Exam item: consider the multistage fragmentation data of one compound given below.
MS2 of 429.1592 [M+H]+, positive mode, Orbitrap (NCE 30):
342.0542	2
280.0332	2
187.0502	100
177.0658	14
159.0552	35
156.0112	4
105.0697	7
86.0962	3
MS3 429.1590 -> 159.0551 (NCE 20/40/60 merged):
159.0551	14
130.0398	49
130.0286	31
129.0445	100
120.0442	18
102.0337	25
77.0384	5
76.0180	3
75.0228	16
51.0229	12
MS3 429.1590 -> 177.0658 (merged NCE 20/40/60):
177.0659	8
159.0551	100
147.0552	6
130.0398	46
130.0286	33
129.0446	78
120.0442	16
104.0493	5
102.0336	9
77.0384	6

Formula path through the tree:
C21H25N4O4S+ -(C12H18N2O3S)-> C9H7N2O+
Q: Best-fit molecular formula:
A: C21H24N4O4S
Q: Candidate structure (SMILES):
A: N(C(=O)Cn1cnc2ccccc2c1=O)c1ccc(S(=O)(=O)N(C)CCCC)cc1
